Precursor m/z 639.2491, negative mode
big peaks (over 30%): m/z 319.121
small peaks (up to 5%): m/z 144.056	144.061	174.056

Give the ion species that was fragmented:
[2M-H]-
If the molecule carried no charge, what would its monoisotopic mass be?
320.1273
Provide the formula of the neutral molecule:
C18H16N4O2
Exercise: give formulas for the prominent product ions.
319.121 C18H15N4O2-, 174.056 C10H8NO2-, 144.056 C8H6N3-
From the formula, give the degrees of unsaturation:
13
Any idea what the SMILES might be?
O=C(c1ccc(-n2cnnc2)cc1)N1CCCc2cccc(O)c21
MS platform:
Bruker timsTOF Pro 2
Energy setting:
40 eV
Collision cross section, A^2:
241.9
